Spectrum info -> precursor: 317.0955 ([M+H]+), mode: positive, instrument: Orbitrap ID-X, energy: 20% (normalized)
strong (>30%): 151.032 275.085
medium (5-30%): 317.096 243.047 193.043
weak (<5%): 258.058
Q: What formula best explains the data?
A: C16H16N2O3S
Q: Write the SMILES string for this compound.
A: COc1ccc(C2CC(c3ccsc3)=NN2C(C)=O)cc1O
